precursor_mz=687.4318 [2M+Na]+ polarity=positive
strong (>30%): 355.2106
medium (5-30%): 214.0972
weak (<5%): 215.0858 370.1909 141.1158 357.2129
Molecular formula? C18H28N4O2. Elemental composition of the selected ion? C36H56N8NaO4+. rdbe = 7. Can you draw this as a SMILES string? O=C(NCCc1cn2c(n1)CCCC2)N1CCOC2(CCCC2)C1. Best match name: N-(2-{5H,6H,7H,8H-imidazo[1,2-a]pyridin-2-yl}ethyl)-6-oxa-9-azaspiro[4.5]decane-9-carboxamide. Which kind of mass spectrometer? Bruker timsTOF Pro 2. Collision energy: 60 eV. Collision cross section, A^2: 265.3.
